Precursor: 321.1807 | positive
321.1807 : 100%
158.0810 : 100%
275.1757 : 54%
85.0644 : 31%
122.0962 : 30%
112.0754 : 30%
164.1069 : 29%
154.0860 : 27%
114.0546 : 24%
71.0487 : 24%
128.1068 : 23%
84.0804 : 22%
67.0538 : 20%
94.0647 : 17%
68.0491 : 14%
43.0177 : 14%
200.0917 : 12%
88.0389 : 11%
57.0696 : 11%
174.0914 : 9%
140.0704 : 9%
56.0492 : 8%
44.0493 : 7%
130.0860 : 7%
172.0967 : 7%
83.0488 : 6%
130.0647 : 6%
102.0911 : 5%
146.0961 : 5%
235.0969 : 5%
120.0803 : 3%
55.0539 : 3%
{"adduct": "[M+H]+", "neutral_mass": "320.1736", "candidate_formulas": "C17H24N2O4 (-0.6 ppm), C18H25FN2S (+3.7 ppm), C8H23F3N8S (+4.9 ppm); 14 CHNOPSFCl formulas within 5 ppm", "formula": "C17H24N2O4", "fragments": "275.1757 C16H23N2O2+; 158.0810 C7H12NO3+; 85.0644 C5H9O+", "rdbe": "7", "smiles": "CCc1ccccc1NC(=O)CC(NCC1CCCO1)C(=O)O", "name": "4-(2-ethylanilino)-4-oxo-2-(oxolan-2-ylmethylamino)butanoic acid", "instrument": "Orbitrap ID-X", "collision_energy": "merged NCE 20/30/60"}
